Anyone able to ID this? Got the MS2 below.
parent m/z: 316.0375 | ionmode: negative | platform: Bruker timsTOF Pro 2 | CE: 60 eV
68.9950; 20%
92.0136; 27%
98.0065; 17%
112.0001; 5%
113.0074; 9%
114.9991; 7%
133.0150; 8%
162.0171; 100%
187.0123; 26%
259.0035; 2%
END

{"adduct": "[M-H]-", "neutral_mass": "317.0446", "precursor_ion": "C12H9F3N3O2S-", "fragments": "187.0123 C7H2F3N2O-, 162.0171 C6H3F3NO-, 112.0001 C5F2N-, 98.0065 C4H4NS-, 92.0136 C5H2NO-, 68.9950 CF3-", "formula": "C12H10F3N3O2S", "rdbe": "8", "groups": "amide, pyridine, thiazole, trifluoromethyl", "smiles": "Cc1csc(CNC(=O)c2ccc(C(F)(F)F)[nH]c2=O)n1"}
